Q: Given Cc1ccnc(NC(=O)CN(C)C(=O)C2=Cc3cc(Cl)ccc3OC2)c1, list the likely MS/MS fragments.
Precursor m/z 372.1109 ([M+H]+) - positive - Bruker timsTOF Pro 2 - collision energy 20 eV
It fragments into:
s (30-100%): 109.076 / 193.006 / 264.043
m (5-30%): 236.048 / 354.101 / 372.111
Ion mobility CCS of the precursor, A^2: 195.1
